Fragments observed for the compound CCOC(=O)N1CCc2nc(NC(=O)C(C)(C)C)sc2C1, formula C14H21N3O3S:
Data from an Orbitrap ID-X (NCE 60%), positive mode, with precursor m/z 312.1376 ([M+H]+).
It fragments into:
m/z:
57.0695,156.0585,127.0320,200.0484,112.0211,41.0384,228.0798,70.9946
intensity:
100,11,7,5,4,3,2,2
assignment:
C4H9+,C6H10N3S+,C5H7N2S+,C7H10N3O2S+,C5H6NS+,C3H5+,C9H14N3O2S+,-
